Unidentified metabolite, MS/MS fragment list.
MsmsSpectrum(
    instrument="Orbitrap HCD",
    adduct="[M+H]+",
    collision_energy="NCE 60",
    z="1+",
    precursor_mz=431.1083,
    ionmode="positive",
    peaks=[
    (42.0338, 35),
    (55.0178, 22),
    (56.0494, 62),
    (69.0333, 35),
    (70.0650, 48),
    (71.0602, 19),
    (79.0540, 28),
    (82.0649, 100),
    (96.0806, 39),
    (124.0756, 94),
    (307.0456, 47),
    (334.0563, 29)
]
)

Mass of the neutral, [M+H]+ basis: 431.1083 - 1.0073 = 430.1010 Da
Elemental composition C21H17ClF2N4O2 (+0.5 ppm, RDBE 14), picked from 149 formulas within 5 ppm.
Fragment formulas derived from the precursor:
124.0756 C7H10NO+, loss of C14H8ClF2N3O
96.0806 C6H10N+, loss of C15H8ClF2N3O2
82.0649 C5H8N+, loss of C16H10ClF2N3O2
70.0650 C4H8N+, loss of C17H10ClF2N3O2
69.0333 C4H5O+, loss of C17H13ClF2N4O
56.0494 C3H6N+, loss of C18H12ClF2N3O2
42.0338 C2H4N+, loss of C19H14ClF2N3O2
Explained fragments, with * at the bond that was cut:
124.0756 *CCN(CC*)C(=O)C=C
Confirmed: Fc1c(-c2c(O)cccc2F)c(Cl)cc2c(N3CCN(C(=O)C=C)CC3)ncnc12 (C21H17ClF2N4O2).
